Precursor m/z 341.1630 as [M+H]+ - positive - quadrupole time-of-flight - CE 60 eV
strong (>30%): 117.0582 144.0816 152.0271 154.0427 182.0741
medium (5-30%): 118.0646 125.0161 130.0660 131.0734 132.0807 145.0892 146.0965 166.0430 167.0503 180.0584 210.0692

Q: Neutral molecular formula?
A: C17H25ClN2O3
Q: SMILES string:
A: CC(C)C(C)(O)C(=O)NCc1cc(Cl)ccc1N1CCOCC1
